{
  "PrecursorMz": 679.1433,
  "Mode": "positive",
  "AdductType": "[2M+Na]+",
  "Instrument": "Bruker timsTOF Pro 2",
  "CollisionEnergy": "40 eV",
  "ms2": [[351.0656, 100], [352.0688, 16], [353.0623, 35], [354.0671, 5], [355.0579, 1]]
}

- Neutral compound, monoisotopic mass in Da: 328.0761
- Formula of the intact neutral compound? C13H17ClN4O2S
